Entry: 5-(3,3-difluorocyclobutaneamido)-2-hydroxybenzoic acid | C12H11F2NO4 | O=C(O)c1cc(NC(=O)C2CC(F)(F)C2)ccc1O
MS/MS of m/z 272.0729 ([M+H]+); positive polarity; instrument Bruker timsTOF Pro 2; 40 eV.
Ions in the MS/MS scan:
71.029 ... 34 = C4H4F+; 91.036 ... 29 = C4H5F2+; 99.025 ... 100; 106.030 ... 14;
108.045 ... 31; 115.055 ... 21; 119.031 ... 18 = C5H5F2O+; 130.066 ... 27;
134.024 ... 65 = C7H4NO2+; 135.061 ... 24; 136.041 ... 22; 146.025 ... 12;
158.061 ... 12; 186.055 ... 21 = C11H8NO2+; 190.051 ... 15; 254.063 ... 10 = C12H10F2NO3+
CCS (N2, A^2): 158.6
